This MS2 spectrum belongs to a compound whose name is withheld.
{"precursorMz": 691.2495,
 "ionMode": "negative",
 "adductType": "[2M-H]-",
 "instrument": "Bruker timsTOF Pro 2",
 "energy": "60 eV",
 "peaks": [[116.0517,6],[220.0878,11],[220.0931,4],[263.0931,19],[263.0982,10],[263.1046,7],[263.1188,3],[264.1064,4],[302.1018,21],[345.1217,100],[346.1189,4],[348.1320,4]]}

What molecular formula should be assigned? C17H14N8O
Write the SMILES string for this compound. O=C(NCc1nnn[nH]1)c1cn(-c2ccccc2)nc1-c1cccnc1
